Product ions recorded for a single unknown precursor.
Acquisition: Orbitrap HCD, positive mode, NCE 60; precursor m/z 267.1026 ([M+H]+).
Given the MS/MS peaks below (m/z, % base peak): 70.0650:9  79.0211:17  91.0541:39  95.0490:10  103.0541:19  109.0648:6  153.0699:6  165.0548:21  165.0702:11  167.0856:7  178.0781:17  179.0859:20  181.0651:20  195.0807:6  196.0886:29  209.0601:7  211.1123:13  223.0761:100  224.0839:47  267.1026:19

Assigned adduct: [M+H]+. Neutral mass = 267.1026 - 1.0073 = 266.0953 Da.
Within 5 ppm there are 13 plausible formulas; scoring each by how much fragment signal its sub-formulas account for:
C10H14N6OS +1.3 ppm, 68%
C8H16FN4O3P +3.5 ppm, 91%
C17H14O3 +3.9 ppm, 94%
C17H14O3 (+3.9 ppm, RDBE 11) gives the best fit to the product ions.
Assign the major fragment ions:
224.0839 C15H12O2+, loss of C2H3O
223.0761 C15H11O2+, loss of C2H4O
209.0601 C14H9O2+, loss of C3H6O
179.0859 C14H11+, loss of C3H4O3
178.0781 C14H10+, loss of C3H5O3
Substructure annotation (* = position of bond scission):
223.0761 *c1cc(*)c2c(=O)c(-c3ccccc3)coc2c1
What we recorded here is 5-Methyl-7-methoxyisoflavone, with formula C17H14O3 and SMILES COc1cc(C)c2c(=O)c(-c3ccccc3)coc2c1.
